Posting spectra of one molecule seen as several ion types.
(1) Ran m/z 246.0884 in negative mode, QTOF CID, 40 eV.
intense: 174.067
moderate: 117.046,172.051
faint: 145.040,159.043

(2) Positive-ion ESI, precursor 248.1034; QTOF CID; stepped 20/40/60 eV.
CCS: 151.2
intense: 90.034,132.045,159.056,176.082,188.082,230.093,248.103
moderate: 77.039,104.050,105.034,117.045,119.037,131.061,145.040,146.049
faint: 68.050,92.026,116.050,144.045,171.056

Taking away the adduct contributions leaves 247.0957 from 246.0884 as [M-H]-; 247.0961 from 248.1034 as [M+H]+.
formula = C12H13N3O3
fragments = from the [M+H]+ precursor, 230.093 C12H12N3O2+; 188.082 C10H10N3O+; 176.082 C9H10N3O+; 159.056 C9H7N2O+; 145.040 C8H5N2O+
name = 3-[methyl(4-oxo-3,4-dihydroquinazolin-2-yl)amino]propanoic acid
smiles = CN(CCC(=O)O)c1nc2ccccc2c(=O)[nH]1
